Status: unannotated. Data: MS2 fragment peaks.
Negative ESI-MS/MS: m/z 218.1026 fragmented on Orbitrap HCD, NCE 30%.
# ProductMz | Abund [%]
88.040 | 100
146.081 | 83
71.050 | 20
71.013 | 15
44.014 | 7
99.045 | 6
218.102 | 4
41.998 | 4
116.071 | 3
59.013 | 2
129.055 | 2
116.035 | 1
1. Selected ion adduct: [M-H]-
2. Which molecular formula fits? C9H17NO5
3. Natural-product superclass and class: Amino acids and Peptides / Small peptides / Dipeptides
4. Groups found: carboxylic acid; amide; alcohol
5. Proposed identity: pantothenic acid
6. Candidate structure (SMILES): CC(C)(CO)C(O)C(=O)NCCC(=O)O
